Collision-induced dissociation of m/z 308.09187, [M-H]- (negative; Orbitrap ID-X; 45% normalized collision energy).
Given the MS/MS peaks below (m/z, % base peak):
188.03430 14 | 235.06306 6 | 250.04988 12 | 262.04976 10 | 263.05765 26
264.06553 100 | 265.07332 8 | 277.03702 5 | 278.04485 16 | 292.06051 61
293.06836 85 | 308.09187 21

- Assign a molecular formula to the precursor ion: C18H14NO4-
- Give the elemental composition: C18H15NO4
- SMILES: COc1cc(OC)c2c(=O)c(C(=O)c3ccccc3)c[nH]c2c1
